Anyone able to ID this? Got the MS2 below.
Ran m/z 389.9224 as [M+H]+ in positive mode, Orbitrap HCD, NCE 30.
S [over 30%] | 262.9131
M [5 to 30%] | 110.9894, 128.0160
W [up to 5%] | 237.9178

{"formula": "C11H8IN3OS2", "smiles": "O=C(NC(=S)Nc1ccc(I)cn1)c1cccs1"}
